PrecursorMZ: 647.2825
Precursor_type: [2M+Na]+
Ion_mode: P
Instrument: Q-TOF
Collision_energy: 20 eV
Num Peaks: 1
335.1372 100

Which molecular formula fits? C18H20N2O3
